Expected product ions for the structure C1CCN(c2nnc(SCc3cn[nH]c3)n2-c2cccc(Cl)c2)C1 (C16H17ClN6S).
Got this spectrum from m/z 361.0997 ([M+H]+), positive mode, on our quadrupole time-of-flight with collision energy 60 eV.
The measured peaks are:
STRONG, above 30% of base peak: 97.0767; 165.0219; 281.0625; 127.0192; 151.0064; 207.0690; 239.0158; 152.0143; 153.0217; 81.0451; 87.0015; 180.0324; 99.0003; 150.0250; 70.0654; 222.0791
MEDIUM, 5-30%: 132.0688
